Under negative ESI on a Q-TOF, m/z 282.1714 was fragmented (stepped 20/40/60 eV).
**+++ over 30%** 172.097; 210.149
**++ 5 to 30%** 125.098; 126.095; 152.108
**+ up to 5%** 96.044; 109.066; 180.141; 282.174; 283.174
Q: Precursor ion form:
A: [M-H]-
Q: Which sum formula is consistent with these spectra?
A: C15H25NO4
Q: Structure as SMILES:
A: O=C(O)CCN(C(=O)CC1CCCC1)C1CCOCC1
